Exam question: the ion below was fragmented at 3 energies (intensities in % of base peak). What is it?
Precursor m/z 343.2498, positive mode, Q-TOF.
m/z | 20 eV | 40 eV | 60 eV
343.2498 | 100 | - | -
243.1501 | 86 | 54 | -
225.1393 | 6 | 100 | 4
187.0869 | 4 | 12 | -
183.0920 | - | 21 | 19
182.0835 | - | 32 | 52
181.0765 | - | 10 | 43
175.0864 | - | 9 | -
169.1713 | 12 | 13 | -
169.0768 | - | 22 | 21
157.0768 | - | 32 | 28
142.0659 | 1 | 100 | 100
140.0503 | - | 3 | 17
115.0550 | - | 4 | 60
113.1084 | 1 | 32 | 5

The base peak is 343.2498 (C20H31N4O+) when the collision energy is low and 142.0659 (C10H8N+) when it is high.
How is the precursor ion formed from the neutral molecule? [M+H]+
Which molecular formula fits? C20H30N4O
Write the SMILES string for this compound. CC(C)C(CNc1nc2ccccc2cc1CO)N1CCN(C)CC1
